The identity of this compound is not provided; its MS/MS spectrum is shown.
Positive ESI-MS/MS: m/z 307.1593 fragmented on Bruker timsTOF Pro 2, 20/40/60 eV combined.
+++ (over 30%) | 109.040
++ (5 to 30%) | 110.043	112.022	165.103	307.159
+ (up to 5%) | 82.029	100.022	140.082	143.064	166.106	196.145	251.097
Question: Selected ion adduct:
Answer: [M+H]+
Question: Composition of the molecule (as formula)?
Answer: C15H22N4OS
Question: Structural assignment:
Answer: CC(C)(C)n1ncc(C(=O)N(C)CCc2nccs2)c1C
